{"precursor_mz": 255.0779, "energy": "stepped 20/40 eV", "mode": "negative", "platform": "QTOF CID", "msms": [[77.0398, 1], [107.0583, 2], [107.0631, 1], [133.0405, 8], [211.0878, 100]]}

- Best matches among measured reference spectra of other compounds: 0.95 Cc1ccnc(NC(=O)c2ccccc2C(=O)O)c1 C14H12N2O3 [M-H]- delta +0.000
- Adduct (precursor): [M-H]-
- Which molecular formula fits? C14H12N2O3
- What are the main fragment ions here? 211.0878 C13H11N2O-, 133.0405 C7H5N2O-
- Neutral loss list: CO2 (carbon dioxide) to 211.0878
- Can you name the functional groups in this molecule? carboxylic acid, amide, benzene ring, pyridine
- What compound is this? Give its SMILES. Cc1cccc(NC(=O)c2ccccc2C(=O)O)n1
